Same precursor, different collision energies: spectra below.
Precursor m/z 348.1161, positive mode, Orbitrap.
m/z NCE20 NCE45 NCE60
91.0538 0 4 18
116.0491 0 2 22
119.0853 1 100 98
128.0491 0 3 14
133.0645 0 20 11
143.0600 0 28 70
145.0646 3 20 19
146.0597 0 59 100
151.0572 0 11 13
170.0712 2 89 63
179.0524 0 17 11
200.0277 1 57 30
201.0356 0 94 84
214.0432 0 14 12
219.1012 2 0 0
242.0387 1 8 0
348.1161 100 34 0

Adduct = [M+H]+
Fragments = 214.0432 C11H8N3S+, 200.0277 C10H6N3S+, 179.0524 C10H11OS+, 170.0712 C10H8N3+, 151.0572 C9H11S+, 145.0646 C10H9O+, 133.0645 C9H9O+, 119.0853 C9H11+
Formula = C20H17N3OS
Smiles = Cc1ccc(C(=O)CSc2nnc3ccc4ccccc4n23)cc1C
